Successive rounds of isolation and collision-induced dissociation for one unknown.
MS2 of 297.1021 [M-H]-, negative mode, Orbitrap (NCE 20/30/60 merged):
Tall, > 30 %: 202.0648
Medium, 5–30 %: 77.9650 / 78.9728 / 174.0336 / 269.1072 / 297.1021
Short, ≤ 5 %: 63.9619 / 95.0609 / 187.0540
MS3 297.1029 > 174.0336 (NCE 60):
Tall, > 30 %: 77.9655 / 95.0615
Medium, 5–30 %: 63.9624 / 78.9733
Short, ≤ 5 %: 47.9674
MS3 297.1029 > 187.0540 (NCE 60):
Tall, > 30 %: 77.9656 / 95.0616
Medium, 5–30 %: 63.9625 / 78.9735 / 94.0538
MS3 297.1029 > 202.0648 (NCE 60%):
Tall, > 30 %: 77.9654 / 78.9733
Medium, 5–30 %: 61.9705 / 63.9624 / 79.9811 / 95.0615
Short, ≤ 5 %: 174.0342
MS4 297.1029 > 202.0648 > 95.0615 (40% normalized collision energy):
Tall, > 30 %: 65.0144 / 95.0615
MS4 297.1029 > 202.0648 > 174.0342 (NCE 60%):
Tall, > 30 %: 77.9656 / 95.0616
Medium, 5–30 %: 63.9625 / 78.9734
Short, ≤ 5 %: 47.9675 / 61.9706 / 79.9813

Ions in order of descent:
C12H17N4O3S- -(C7H9NO)-> C5H8N3O2S-
C12H17N4O3S- -(C5H6N2O)-> C7H11N2O2S-
C12H17N4O3S- -(C5H5NO)-> C7H12N3O2S- -(C2H5NO2S)-> C5H7N2-
C12H17N4O3S- -(C5H5NO)-> C7H12N3O2S- -(C2H4)-> C5H8N3O2S-
{"formula": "C12H18N4O3S", "smiles": "CCn1nc(C)c(S(=O)(=O)NCCc2cnoc2)c1C"}
